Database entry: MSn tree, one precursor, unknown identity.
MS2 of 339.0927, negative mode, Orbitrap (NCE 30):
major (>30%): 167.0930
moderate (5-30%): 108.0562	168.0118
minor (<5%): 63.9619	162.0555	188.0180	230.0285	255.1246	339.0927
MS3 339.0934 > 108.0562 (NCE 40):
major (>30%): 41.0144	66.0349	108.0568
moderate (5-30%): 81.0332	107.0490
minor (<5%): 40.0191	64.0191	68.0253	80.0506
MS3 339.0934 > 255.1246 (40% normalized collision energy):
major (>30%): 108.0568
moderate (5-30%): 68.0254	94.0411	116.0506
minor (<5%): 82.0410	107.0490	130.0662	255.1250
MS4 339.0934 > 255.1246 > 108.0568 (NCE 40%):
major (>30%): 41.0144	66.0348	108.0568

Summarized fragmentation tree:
C14H16FN4O3S- -(C9H10FNO3S)-> C5H6N3-
1. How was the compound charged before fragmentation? [M-H]-
2. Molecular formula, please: C14H17FN4O3S
3. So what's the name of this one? 1-(2-fluorophenyl)-N-{[(2R,5S)-5-(1H-1,2,4-triazol-5-yl)oxolan-2-yl]methyl}methanesulfonamide
4. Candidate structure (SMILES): O=S(=O)(Cc1ccccc1F)NCC1CCC(c2ncn[nH]2)O1
